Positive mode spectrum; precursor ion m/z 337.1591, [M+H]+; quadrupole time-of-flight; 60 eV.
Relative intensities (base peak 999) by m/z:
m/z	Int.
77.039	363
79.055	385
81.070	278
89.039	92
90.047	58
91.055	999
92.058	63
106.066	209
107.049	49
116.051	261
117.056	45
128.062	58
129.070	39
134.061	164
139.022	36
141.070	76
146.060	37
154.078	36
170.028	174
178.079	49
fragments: 91.055 C7H7+, 79.055 C6H7+, 77.039 C6H5+
formula: C17H24N2O3S
smiles: CC(C)NS(=O)(=O)c1cccc(CNC(=O)C2CC=CCC2)c1
